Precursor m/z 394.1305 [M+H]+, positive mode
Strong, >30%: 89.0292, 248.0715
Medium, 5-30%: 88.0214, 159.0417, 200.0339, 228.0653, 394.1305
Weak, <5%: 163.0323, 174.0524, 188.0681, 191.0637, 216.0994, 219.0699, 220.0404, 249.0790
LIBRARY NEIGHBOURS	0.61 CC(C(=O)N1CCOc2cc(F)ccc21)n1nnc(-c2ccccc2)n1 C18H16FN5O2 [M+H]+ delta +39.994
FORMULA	C18H18F3N5S
FRAGMENTS	248.0715 C11H13F3NS+; 228.0653 C11H12F2NS+; 159.0417 C8H6F3+; 89.0292 C3H7NS+; 88.0214 C3H6NS+
GROUPS	secondary amine, thioether, benzene ring, trifluoromethyl
SMILES	FC(F)(F)c1ccccc1CNCCCSc1nnnn1-c1ccccc1
INSTRUMENT	Orbitrap ID-X
COLLISION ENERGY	NCE 20%
